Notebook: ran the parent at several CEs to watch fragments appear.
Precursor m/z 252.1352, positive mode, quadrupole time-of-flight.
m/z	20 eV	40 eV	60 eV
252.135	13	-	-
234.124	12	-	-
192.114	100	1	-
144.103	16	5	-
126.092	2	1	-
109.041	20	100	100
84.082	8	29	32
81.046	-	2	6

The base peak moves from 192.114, C10H14N3O+, at the lowest energy to 109.041, C5H5N2O+, at the highest.
adduct: [M+H]+
formula: C12H17N3O3
smiles: Cc1c[nH]nc1C(=O)N1CCCCC1CC(=O)O
